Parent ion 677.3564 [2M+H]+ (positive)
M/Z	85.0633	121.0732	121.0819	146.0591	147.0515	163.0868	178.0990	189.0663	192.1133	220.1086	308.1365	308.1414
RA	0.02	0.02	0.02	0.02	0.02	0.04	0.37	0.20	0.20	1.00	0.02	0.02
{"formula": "C19H22N4O2", "groups": "amide; lactam; benzene ring; pyrazole", "smiles": "CN1C(=O)CCC(C(=O)N2Cc3ccccc3C2)C1c1cnn(C)c1", "name": "5-(2,3-dihydro-1H-isoindole-2-carbonyl)-1-methyl-6-(1-methyl-1H-pyrazol-4-yl)piperidin-2-one", "instrument": "Bruker timsTOF Pro 2", "collision_energy": "60 eV", "ccs": "271.7"}
